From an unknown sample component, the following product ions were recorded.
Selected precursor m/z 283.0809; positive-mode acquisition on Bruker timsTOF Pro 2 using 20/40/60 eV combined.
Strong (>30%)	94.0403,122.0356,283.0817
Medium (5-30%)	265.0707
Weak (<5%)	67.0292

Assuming [M+H]+, subtracting the adduct gives 283.0809 - 1.0073 = 282.0736 Da for the neutral.
Of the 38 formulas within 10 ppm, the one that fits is C12H9F3N4O (+2.8 ppm, RDBE 9).
Annotated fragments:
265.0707 C12H8F3N4+, loss of water (H2O)
122.0356 C5H4N3O+, loss of C7H6F3N
94.0403 C4H4N3+, loss of C8H6F3NO
Confirmed: Nc1nccnc1C(=O)Nc1cccc(C(F)(F)F)c1 (C12H9F3N4O).
